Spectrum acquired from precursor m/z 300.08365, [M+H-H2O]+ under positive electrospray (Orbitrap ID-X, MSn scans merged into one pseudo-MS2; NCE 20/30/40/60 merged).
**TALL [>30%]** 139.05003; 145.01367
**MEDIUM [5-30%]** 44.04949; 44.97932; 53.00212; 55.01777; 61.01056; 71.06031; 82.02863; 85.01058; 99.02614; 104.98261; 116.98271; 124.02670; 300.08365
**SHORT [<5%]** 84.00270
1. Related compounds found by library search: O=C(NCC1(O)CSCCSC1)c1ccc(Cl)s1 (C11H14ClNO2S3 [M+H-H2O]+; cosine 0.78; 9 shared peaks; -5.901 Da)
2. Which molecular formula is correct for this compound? C12H19N3O3S2
3. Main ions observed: 145.01367 C6H9S2+; 139.05003 C6H7N2O2+; 124.02670 C5H4N2O2+; 82.02863 C4H4NO+; 71.06031 C3H7N2+; 55.01777 C3H3O+; 53.00212 C3HO+; 44.04949 C2H6N+
4. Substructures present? amide, alcohol, methoxy, thioether, pyrazole
5. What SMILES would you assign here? COc1nn(C)cc1C(=O)NCC1(O)CSCCSC1
